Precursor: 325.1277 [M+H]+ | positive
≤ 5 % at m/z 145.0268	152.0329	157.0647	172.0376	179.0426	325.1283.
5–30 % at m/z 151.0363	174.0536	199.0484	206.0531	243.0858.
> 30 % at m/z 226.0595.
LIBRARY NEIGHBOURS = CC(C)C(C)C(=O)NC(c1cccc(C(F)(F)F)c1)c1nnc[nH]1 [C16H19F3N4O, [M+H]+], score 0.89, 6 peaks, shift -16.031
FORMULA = C15H15F3N4O
GROUPS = amide; benzene ring; trifluoromethyl
SMILES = O=C(CC1CC1)NC(c1cccc(C(F)(F)F)c1)c1nnc[nH]1
INSTRUMENT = Bruker timsTOF Pro 2
COLLISION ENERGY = 20/40/60 eV combined
CCS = 174.2
